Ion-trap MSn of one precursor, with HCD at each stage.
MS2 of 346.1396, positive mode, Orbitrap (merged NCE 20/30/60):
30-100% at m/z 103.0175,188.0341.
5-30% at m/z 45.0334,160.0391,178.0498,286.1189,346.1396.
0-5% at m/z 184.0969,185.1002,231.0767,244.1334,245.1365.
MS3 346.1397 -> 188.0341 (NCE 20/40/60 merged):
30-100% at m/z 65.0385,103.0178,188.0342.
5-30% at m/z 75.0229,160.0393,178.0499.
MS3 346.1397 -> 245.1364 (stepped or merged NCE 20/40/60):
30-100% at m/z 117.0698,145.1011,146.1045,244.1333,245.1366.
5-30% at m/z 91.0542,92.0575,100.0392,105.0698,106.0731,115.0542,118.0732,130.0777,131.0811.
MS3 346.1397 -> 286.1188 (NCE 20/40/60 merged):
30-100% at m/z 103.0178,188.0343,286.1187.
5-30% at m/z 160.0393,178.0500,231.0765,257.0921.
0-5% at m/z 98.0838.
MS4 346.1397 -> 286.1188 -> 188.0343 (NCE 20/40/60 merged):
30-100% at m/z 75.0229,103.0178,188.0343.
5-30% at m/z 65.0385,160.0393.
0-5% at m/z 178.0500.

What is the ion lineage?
C17H20N3O5+ -(C7H14N2O2)-> C10H6NO3+
C17H20N3O5+ -(C2H4O2)-> C15H16N3O3+ -(C5H10N2)-> C10H6NO3+
adduct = [M+H]+
formula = C17H19N3O5
smiles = COCC(=O)N1CCN(C(=O)c2ccc3c(c2)C(=O)N(C)C3=O)CC1
